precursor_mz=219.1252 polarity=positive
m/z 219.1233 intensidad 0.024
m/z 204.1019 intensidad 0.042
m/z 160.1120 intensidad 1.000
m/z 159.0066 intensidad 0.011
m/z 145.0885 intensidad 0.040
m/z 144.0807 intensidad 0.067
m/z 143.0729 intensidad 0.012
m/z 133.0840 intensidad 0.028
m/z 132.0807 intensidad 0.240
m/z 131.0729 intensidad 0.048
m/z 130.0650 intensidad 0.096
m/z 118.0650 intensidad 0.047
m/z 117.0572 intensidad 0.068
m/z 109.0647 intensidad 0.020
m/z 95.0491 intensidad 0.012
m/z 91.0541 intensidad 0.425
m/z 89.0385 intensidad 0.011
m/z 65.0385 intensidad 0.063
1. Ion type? [M]+
2. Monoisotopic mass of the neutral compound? 219.1259
3. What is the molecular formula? C13H17NO2
4. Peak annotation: 160.1120 C11H14N+; 132.0807 C9H10N+; 91.0541 C7H7+
5. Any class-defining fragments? 91.0541 = benzyl/tropylium
6. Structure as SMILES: C(=O)(O)CC(C)N1CCCc2ccccc21
7. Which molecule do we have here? 3-(1,2,3,4-tetrahydroquinolin-1-yl)butanoic acid
8. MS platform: Orbitrap ID-X, MSn scans merged into one pseudo-MS2
9. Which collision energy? stepped or merged NCE 20/30/40/60
